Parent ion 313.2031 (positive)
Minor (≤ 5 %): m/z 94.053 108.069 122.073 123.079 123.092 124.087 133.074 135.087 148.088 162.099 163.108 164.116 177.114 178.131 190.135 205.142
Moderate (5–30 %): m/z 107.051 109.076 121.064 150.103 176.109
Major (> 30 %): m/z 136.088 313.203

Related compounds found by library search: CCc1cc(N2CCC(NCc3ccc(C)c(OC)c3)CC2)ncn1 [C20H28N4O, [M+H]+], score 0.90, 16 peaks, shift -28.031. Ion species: [M+H]+. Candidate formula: C18H24N4O. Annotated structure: CCc1cc(N2CCC(NCc3cccc(O)c3)CC2)ncn1. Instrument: Bruker timsTOF Pro 2. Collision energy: 20/40/60 eV combined. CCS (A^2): 179.7.
